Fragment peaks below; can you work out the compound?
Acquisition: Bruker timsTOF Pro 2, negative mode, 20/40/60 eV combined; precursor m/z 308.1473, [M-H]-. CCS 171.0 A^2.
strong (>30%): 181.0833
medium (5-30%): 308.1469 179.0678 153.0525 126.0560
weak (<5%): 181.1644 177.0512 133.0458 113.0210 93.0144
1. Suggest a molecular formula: C17H21F2NO2
2. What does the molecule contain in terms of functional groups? amide, alcohol, benzene ring, aryl fluoride
3. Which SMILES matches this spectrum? OC1CCCC1NC(=O)C1(c2cc(F)cc(F)c2)CCCC1
